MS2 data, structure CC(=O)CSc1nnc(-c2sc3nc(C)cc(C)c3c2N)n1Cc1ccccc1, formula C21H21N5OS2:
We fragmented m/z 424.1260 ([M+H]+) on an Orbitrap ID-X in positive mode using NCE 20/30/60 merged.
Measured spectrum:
(65.039, 4), (91.054, 100) C7H7+, (189.048, 3) C10H9N2S+, (203.051, 5), (204.059, 17) C10H10N3S+, (229.067, 9), (230.075, 2) C12H12N3S+, (248.031, 3), (258.081, 3) C12H12N5S+, (290.053, 28) C12H12N5S2+, (291.061, 3), (333.071, 96) C14H15N5OS2+, (424.126, 49) C21H22N5OS2+
